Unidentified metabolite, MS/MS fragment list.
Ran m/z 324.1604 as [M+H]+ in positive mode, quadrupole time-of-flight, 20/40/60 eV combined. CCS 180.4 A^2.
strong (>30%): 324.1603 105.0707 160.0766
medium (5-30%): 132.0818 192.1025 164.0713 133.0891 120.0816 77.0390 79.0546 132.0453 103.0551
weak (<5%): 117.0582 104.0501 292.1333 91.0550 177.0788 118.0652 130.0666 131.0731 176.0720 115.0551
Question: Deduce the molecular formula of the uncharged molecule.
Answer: C20H21NO3
Question: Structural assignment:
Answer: COC(=O)c1cccc2c1CCCN2C(=O)Cc1ccc(C)cc1
